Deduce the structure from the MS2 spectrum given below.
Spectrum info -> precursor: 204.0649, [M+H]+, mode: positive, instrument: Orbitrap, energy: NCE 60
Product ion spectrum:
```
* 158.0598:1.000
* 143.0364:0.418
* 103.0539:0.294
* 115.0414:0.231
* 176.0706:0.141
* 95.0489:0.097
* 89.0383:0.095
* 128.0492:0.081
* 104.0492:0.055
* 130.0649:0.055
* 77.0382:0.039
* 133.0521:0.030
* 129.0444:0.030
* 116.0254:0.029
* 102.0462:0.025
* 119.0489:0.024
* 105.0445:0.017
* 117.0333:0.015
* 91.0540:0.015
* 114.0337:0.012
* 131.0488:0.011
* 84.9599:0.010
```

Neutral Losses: CO (carbon monoxide) to 176.0706; CH2O2 (formic acid (or H2O + CO)) to 158.0598
Formula: C11H9NO3
Groups: carboxylic acid, methoxy, benzene ring, pyridine
Smiles: COc1ccc2nc(C(=O)O)ccc2c1
